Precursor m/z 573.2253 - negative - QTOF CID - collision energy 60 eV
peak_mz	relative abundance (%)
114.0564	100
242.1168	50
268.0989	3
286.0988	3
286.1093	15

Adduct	[2M-H]-
Formula	C16H17NO4
Fragments	286.1093 C16H16NO4-; 242.1168 C15H16NO2-; 114.0564 C5H8NO2-
Groups	carboxylic acid, amide, benzene ring, pyrrolidine, furan
Smiles	O=C(O)C1CCCN1C(=O)CCc1cc2ccccc2o1
Name	1-[3-(1-benzofuran-2-yl)propanoyl]pyrrolidine-2-carboxylic acid
